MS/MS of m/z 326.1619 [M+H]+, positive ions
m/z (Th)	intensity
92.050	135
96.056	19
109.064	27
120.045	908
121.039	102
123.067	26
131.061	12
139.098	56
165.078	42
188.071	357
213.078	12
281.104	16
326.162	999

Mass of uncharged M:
325.1539
Which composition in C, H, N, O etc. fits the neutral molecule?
C17H19N5O2
Fragment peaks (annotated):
188.071 C11H10NO2+; 165.078 C7H9N4O+; 139.098 C6H11N4+; 120.045 C7H6NO+; 92.050 C6H6N+
What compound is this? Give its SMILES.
CN(C)c1ncncc1NC(=O)c1ccc(NC(=O)C2CC2)cc1
Which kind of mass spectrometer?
Bruker timsTOF Pro 2
CE:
stepped 20/40/60 eV
CCS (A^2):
188.9
